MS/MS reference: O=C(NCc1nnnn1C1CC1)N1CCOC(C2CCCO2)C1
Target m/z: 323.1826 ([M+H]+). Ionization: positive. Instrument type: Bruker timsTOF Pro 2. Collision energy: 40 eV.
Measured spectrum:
Major: 85.065 [C5H9O+]	97.065 [C6H9O+]	114.056 [C5H8NO2+]	123.056 [C6H7N2O+]	158.119 [C8H16NO2+]	166.073 [C6H8N5O+]
Moderate: 74.061 [C3H8NO+]	83.024 [C3H3N2O+]
CCS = 169.8
